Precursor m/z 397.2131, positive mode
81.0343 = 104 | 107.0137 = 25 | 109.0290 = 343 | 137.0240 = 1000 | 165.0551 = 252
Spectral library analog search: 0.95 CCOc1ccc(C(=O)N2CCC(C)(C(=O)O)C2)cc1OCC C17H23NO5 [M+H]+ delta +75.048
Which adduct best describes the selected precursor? [M+H]+
What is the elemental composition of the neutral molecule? C23H28N2O4
What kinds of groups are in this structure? amide, benzene ring
Please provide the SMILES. CCCOc1ccc(C(=O)N2CCCN(C(C)=O)c3ccccc32)cc1OCC
Which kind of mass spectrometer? Bruker timsTOF Pro 2
Collision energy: 60 eV
Collision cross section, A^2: 199.1
